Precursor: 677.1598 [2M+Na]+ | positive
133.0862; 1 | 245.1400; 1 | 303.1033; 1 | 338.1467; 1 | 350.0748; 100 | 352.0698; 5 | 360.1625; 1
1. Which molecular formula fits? C14H15F2N3O2S
2. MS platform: Bruker timsTOF Pro 2
3. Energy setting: 40 eV
4. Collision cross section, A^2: 246.1
